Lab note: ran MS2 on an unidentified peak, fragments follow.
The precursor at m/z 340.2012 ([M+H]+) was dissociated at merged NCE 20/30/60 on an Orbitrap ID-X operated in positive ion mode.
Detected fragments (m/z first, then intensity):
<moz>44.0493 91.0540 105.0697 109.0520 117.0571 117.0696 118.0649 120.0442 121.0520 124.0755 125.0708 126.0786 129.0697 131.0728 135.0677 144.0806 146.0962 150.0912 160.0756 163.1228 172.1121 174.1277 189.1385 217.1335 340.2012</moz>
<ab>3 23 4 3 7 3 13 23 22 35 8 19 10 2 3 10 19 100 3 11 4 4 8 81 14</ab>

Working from [M+H]+: M = 340.2012 - 1.0073 = 339.1939 Da.
Formula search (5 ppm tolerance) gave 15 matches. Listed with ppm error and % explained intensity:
C15H26ClN7 +0.3 ppm, 49%
C10H23F2N9O2 -1.0 ppm, 47%
C20H25N3O2 -2.2 ppm, 100%
C13H22FN9O +2.3 ppm, 100%
C11H27FN7O2P -2.5 ppm, 48%
Parsimony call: C20H25N3O2 (-2.2 ppm, RDBE 10) beats C13H22FN9O, which covers the fragments equally but needs more heteroatom kinds.
Product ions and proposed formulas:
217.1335 C13H17N2O+, loss of C7H9NO
150.0912 C9H12NO+, loss of C11H14N2O
146.0962 C10H12N+, loss of C10H14N2O2
124.0755 C7H10NO+, loss of C13H16N2O
121.0520 C7H7NO+, loss of C13H19N2O
120.0442 C7H6NO+, loss of C13H20N2O
91.0540 C7H7+, loss of C13H19N3O2; benzyl/tropylium
These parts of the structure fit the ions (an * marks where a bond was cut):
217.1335 *C(C)C(=O)NN=C(CC)Cc1ccccc1
150.0912 *C(C)Nc1ccccc1OC
146.0962 *N=C(CC)Cc1ccccc1
124.0755 *Nc1ccccc1OC
Output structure N(N=C(CC)Cc1ccccc1)C(=O)C(C)Nc1ccccc1OC, formula C20H25N3O2.
